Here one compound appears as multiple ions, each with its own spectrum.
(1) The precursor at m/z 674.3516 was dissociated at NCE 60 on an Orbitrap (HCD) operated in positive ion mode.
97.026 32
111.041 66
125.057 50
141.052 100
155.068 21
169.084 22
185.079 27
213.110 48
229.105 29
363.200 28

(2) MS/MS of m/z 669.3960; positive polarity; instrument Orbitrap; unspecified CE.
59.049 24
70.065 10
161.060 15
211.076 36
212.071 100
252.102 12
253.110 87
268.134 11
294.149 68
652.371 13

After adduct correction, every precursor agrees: 651.3624 from 674.3516 as [M+Na]+; 651.3622 from 669.3960 as [M+NH4]+.
Question: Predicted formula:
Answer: C34H53NO11
Question: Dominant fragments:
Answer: from the [M+Na]+ precursor, 213.110 C9H18NaO4+; 141.052 C5H10NaO3+; 125.057 C5H10NaO2+; 111.041 C4H8NaO2+; 97.026 C3H6NaO2+
Question: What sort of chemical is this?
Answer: Benzenoids > Phenanthrenes and derivatives
Question: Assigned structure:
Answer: c1cc2c3c(c1O)OC1C(OCCOCCOCCOCCOCCOCCOCCOC)CCC4(O)C(C2)N(CC=C)CCC314
Question: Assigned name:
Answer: Naloxegol
